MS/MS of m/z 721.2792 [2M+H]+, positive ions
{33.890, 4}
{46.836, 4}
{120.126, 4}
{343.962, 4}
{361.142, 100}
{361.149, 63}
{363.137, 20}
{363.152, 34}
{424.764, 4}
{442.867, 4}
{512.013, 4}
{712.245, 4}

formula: C18H21ClN4O2
name: 1-[(4-chlorophenyl)methyl]-4-[3-(1-methyl-1H-imidazol-5-yl)propanoyl]piperazin-2-one
smiles: Cn1cncc1CCC(=O)N1CCN(Cc2ccc(Cl)cc2)C(=O)C1
instrument: Bruker timsTOF Pro 2
collision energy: 20/40/60 eV combined
ccs: 242.5
